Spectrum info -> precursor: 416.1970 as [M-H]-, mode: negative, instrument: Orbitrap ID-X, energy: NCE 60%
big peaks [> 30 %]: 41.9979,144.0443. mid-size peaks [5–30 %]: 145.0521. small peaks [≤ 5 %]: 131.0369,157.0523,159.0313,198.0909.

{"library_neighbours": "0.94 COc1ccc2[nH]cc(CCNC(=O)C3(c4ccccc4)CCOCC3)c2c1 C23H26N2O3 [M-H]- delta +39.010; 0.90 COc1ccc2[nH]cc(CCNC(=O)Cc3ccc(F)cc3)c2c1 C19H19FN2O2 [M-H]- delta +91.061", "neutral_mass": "417.2052", "formula": "C25H27N3O3", "class": "Organoheterocyclic compounds > Isoquinolines and derivatives > Isoquinolones and derivatives", "smiles": "c12ccccc1c(C(=O)NCCc1c[nH]c3ccc(OC)cc13)cn(CC(C)C)c2=O"}
